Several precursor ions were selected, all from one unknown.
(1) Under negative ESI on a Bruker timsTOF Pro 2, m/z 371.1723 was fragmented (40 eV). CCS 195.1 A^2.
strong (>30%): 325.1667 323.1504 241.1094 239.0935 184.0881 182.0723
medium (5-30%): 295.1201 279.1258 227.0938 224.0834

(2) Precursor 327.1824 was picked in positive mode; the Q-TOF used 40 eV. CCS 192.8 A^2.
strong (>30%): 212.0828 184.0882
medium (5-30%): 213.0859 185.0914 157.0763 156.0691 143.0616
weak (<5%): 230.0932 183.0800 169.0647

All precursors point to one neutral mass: 326.1741 from 371.1723 as [M+HCOO]-, 326.1751 from 327.1824 as [M+H]+.
1. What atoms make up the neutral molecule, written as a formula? C18H22N4O2
2. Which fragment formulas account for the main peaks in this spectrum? from the [M+H]+ precursor, 212.0828 C12H10N3O+; 184.0882 C11H10N3+; 157.0763 C10H9N2+; 156.0691 C10H8N2+; 143.0616 C9H7N2+
3. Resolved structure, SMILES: Cc1ccc(Nc2cccc(C(=O)NCC(O)C3CCC3)c2)nn1
